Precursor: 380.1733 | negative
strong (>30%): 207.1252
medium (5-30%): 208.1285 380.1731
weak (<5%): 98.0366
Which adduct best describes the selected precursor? [M-H]-. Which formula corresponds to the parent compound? C20H23N5O3. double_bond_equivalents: 12. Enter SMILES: Cn1c(C2C(C3CC3)CCN2C(=O)NCc2cc3ccccc3o2)n[nH]c1=O. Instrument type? Bruker timsTOF Pro 2. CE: 20 eV. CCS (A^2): 194.2.
